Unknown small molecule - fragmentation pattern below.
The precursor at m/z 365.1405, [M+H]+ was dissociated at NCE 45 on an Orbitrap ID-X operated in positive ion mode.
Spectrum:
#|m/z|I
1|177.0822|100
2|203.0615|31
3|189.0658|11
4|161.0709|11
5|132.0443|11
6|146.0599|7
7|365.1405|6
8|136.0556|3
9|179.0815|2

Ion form [M+H]+; neutral M computed as 365.1405 - 1.0073 = 364.1332.
For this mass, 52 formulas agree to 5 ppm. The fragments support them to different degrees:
C10H15F3N10O2 +0.2 ppm, 100%
C20H17FN4O2 -0.9 ppm, 100%
C11H19F2N8O2P -1.2 ppm, 82%
C12H19ClF2N8O -1.7 ppm, 81%
C13H14F2N10O +3.3 ppm, 92%
Fragments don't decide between C20H17FN4O2 and C10H15F3N10O2 here. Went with C20H17FN4O2 (-0.9 ppm, RDBE 14).
Candidate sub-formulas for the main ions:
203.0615 C11H8FN2O+, loss of C9H10N2O
189.0658 C10H9N2O2+, loss of C10H9FN2
177.0822 C10H10FN2+, loss of C10H8N2O2
161.0709 C9H9N2O+, loss of C11H9FN2O
132.0443 C8H6NO+, loss of C12H12FN3O
Cleavage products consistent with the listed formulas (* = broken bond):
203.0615 *C(=O)c1cc(-c2ccc(F)cc2)nn1C
189.0658 *C(=O)Nc1ccc2c(c1)C(=O)NCC2
177.0822 *c1cc(-c2ccc(F)cc2)nn1C
161.0709 *Nc1ccc2c(c1)C(=O)NCC2
The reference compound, Cn1nc(-c2ccc(F)cc2)cc1C(=O)Nc1ccc2c(c1)C(=O)NCC2, has the formula C20H17FN4O2.
